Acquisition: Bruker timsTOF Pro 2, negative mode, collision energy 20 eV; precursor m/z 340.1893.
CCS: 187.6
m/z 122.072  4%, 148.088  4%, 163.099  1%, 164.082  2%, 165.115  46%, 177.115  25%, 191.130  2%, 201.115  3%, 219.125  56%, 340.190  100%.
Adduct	[M-H]-
Formula	C17H23N7O
Fragments	219.125 C11H15N4O-; 177.115 C9H13N4-; 165.115 C8H13N4-
Smiles	Cc1nc(C2CCCCN2Cc2cc(-c3cnn(C)c3C)no2)n[nH]1
